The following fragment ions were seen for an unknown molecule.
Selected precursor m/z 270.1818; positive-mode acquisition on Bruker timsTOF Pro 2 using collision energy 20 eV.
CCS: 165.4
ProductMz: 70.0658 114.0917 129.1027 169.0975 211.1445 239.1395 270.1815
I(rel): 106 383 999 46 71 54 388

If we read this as [M+H]+, the neutral should be 270.1818 - 1.0073 = 269.1745 Da.
10 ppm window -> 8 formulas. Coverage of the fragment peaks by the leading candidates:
C13H23N3O3 +2.2 ppm, 100%
C11H25F2N3S +3.0 ppm, 10%
C8H24ClN7O +5.3 ppm, 8%
C7H24N7O2P +6.0 ppm, 100%
Fragment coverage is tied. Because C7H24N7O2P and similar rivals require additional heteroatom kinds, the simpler C13H23N3O3 is chosen (+2.2 ppm; RDBE 4).
Given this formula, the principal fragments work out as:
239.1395 C12H19N2O3+, loss of methylamine (CH5N)
211.1445 C11H19N2O2+, loss of C2H5NO
129.1027 C6H13N2O+, loss of C7H11NO2
114.0917 C6H12NO+, loss of C7H12N2O2
70.0658 C4H8N+, loss of C9H16N2O3; pyrrolinium (proline/pyrrolidine immonium)
Substructures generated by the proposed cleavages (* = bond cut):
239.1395 *C(=O)C1CCCN1C(=O)CNCC1CCCO1
211.1445 *C1CCCN1C(=O)CNCC1CCCO1
129.1027 *N1CCCC1C(=O)NC
114.0917 *CNCC1CCCO1
Annotation: CNC(=O)C1CCCN1C(=O)CNCC1CCCO1, C13H23N3O3
